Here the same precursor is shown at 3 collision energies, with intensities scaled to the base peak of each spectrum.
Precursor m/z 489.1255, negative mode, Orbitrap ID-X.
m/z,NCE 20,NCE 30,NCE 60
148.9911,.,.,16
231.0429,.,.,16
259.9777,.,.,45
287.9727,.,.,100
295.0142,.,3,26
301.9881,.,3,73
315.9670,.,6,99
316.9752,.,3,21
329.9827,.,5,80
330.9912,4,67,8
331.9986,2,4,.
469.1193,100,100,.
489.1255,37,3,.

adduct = [M-H]-
formula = C24H25Cl2FN4O2
smiles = COc1cc2c(Nc3ccc(Cl)c(Cl)c3F)ncnc2cc1OCC1CC2CN(C)CC2C1
name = Tesevatinib
